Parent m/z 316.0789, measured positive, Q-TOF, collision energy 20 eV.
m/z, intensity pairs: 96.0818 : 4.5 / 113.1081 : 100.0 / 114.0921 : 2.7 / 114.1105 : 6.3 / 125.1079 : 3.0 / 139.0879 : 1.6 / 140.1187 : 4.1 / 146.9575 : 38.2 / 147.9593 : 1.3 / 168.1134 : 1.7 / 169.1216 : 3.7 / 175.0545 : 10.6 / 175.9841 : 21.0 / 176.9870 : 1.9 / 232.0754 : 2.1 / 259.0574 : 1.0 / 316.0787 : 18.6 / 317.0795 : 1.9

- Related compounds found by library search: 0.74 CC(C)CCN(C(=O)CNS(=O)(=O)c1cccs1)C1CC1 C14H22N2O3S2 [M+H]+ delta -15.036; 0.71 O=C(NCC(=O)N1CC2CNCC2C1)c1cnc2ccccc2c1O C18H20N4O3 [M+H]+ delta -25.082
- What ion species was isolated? [M+H]+
- Identify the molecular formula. C12H17N3O3S2
- SMILES: CC(C)CCc1noc(CNS(=O)(=O)c2cccs2)n1
